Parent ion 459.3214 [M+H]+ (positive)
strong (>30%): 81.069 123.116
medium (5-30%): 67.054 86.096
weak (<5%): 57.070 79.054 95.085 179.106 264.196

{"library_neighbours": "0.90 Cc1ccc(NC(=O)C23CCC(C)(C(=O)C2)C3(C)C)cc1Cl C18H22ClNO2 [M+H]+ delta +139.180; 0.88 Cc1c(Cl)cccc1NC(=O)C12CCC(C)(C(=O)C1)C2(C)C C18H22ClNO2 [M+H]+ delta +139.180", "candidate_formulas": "C17H40F2N8O4 (+0.1 ppm), C27H42N2O4 (-0.7 ppm), C23H46F3O3P (+1.0 ppm), C20H42N8O2S (-2.2 ppm), C22H45F3N2O2S (-2.8 ppm); 27 CHNOPSFCl formulas within 5 ppm", "formula": "C27H42N2O4", "fragments": "123.116 C9H15+; 81.069 C6H9+; 67.054 C5H7+", "class": "Prenol lipids / Monoterpenoids", "smiles": "CC12CCC(C(=O)NCCCCCNC(=O)C34CCC(C)(C(=O)C3)C4(C)C)(CC1=O)C2(C)C", "instrument": "Orbitrap ID-X", "collision_energy": "NCE 60"}
